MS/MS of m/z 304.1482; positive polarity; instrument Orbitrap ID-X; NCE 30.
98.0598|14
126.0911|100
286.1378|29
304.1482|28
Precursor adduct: [M+H]+
Determine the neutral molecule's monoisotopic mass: 303.1405
Formula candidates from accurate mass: C8H23ClFN7S (+0.3 ppm), C11H24F2NO4P (-0.6 ppm), C16H21N3OS (+1.3 ppm); 14 CHNOPSFCl formulas within 5 ppm
Neutral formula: C16H21N3OS
Precursor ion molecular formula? C16H22N3OS+
Major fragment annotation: 286.1378 C16H20N3S+, 126.0911 C7H12NO+, 98.0598 C5H8NO+
List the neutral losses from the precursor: H2O (water) to 286.1378
Structure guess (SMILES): CCc1cccc2sc(NCCCN3CCCC3=O)nc12
State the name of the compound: 1-{3-[(4-ethyl-1,3-benzothiazol-2-yl)amino]propyl}pyrrolidin-2-one
